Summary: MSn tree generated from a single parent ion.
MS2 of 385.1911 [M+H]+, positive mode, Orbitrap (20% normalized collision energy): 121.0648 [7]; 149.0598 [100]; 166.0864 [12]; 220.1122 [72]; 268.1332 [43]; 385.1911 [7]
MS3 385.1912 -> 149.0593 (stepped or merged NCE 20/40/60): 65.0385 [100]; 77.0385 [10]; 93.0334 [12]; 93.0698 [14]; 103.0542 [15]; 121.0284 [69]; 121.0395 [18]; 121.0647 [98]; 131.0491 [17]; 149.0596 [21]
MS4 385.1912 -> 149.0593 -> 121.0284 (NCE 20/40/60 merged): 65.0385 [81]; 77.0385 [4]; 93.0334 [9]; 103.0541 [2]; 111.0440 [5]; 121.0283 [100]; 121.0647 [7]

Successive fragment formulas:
C25H25N2O2+ -(C16H16N2)-> C9H9O2+ -(C2H4)-> C7H5O2+
Which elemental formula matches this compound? C25H24N2O2
Identify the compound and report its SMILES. c1[nH]c2ccccc2c1C(CNC(=O)c1ccccc1OCC)c1ccccc1
